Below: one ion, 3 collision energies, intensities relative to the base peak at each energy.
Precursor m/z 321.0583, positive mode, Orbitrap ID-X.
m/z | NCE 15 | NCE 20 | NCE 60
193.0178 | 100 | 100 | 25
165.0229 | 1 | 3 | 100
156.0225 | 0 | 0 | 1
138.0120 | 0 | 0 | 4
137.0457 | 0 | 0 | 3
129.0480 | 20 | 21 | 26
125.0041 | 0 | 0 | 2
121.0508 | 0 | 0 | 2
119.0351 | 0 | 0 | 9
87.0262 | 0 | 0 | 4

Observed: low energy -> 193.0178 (C7H5N4OS+) base peak; high energy -> 165.0229 (C6H5N4S+) base peak.
ADDUCT	[M+H]+
FRAGMENTS	193.0178 C7H5N4OS+; 165.0229 C6H5N4S+; 129.0480 C5H9N2S+
FORMULA	C12H12N6OS2
SMILES	Cc1nc(NC(=O)CSc2ncnc3nc[nH]c23)sc1C
